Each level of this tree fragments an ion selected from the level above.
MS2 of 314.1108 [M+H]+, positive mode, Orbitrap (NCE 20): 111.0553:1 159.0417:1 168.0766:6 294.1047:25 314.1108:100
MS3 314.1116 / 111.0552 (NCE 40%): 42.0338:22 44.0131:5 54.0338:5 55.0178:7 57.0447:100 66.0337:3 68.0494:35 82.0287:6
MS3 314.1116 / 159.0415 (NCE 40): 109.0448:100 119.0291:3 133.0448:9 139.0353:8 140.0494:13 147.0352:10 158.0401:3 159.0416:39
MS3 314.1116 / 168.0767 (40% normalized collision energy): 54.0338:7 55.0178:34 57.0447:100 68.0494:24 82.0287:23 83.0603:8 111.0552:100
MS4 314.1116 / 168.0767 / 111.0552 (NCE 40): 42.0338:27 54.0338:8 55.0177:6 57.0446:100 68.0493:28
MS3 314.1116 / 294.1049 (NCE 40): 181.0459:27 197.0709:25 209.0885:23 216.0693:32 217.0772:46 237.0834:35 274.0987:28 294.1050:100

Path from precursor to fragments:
C14H15F3N3O2+, minus C9H8F3NO gives C5H7N2O+
C14H15F3N3O2+, minus C6H9N3O2 gives C8H6F3+
C14H15F3N3O2+, minus C7H5F3 gives C7H10N3O2+, minus C2H3NO gives C5H7N2O+
C14H15F3N3O2+, minus FH gives C14H14F2N3O2+
- Empirical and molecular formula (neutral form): C14H14F3N3O2
- Annotated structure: Cn1c(NCc2cccc(C(F)(F)F)c2)cc(=O)n(C)c1=O
